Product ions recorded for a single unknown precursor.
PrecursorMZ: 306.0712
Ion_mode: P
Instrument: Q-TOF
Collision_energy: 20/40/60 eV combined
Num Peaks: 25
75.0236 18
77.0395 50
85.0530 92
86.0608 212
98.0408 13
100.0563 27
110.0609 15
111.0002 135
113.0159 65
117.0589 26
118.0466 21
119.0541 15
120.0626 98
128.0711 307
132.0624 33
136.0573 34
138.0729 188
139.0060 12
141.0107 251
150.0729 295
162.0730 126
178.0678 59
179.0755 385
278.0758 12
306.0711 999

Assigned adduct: [M+H]+. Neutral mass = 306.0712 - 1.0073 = 305.0639 Da.
56 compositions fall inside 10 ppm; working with C13H14ClF2NO3 (+2.9 ppm; RDBE 6).
Main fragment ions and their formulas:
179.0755 C7H11F2NO2+, loss of C6H4ClO
150.0729 C6H10F2NO+, loss of C7H5ClO2
141.0107 C7H6ClO+, loss of C6H9F2NO2
128.0711 C6H10NO2+, loss of C7H5ClF2O
86.0608 C4H8NO+, loss of C9H7ClF2O2
ID: O=C(COc1ccc(Cl)cc1)N1CCC(O)(C(F)F)C1  FORMULA: C13H14ClF2NO3
